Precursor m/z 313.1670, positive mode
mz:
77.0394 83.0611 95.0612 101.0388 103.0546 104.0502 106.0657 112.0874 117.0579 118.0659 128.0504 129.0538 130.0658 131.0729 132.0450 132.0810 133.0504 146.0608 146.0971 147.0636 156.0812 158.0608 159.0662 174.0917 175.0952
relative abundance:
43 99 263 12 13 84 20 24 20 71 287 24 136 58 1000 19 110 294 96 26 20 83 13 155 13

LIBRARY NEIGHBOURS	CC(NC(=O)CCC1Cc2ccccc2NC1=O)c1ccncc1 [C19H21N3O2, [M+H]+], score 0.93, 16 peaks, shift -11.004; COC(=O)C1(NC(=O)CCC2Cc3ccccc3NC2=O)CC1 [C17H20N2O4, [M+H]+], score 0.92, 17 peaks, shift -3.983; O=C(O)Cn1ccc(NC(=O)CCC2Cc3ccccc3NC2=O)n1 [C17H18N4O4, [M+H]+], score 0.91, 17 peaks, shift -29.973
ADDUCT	[M+H]+
NEUTRAL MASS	312.1586
FORMULA	C17H20N4O2
PRECURSOR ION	C17H21N4O2+
FRAGMENTS	174.0917 C11H12NO+; 146.0971 C10H12N+; 146.0608 C9H8NO+; 132.0450 C8H6NO+; 130.0658 C9H8N+; 128.0504 C9H6N+; 95.0612 C5H7N2+; 83.0611 C4H7N2+
SMILES	O=C(CCC1Cc2ccccc2NC1=O)NCCc1ncc[nH]1
INSTRUMENT	Bruker timsTOF Pro 2
COLLISION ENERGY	60 eV
CCS	175.2
